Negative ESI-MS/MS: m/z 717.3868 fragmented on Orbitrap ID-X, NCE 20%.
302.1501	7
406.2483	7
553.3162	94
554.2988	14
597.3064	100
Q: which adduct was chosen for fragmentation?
[M+HCOO]-
What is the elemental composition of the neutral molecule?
C39H52N4O6
Predicted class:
Peptidomimetics / Hybrid peptides
Predicted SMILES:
CC(C)CC(NC(=O)C(Cc1ccccc1)CC(O)C(Cc1ccccc1)NC(=O)OC(C)(C)C)C(=O)NC(Cc1ccccc1)C(N)=O
